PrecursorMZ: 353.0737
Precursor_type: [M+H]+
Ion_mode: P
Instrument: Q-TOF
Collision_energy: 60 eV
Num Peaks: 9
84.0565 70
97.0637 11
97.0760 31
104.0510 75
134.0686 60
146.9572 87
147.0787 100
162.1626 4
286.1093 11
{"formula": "C13H17BrN6O", "smiles": "C(Nc1ncncc1Br)C1CC(c2nnc(C)[nH]2)CC1O"}
